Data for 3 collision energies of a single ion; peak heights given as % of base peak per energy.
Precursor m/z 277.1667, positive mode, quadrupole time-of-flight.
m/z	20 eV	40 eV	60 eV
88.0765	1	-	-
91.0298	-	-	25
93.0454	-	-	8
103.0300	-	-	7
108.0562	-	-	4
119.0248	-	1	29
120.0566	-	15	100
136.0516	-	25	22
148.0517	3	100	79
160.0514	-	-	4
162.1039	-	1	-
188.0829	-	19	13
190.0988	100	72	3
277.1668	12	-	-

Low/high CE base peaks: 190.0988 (C10H12N3O+) / 120.0566 (C6H6N3+).
Question: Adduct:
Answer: [M+H]+
Question: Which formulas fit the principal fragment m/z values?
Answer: 190.0988 C10H12N3O+; 188.0829 C10H10N3O+; 148.0517 C7H6N3O+; 136.0516 C6H6N3O+; 120.0566 C6H6N3+; 119.0248 C6H3N2O+; 91.0298 C5H3N2+
Question: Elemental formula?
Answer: C14H20N4O2
Question: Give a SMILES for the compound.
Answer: CC1(O)CN(C(=O)Nc2cccnc2N2CCCC2)C1
